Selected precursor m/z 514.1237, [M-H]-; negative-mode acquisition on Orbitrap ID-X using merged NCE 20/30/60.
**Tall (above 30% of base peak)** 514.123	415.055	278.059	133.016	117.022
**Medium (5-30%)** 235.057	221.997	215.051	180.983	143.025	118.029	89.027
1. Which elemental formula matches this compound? C25H23F2N3O5S
2. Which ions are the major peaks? 180.983 C7H3NO3S-; 118.029 C7H4NO-; 117.022 C7H3NO-; 89.027 C6H3N-
3. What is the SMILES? CC(C)(C)NC(=O)NS(=O)(=O)c1cc(C#N)ccc1Oc1cccc(-c2ccc(OC(F)F)cc2)c1
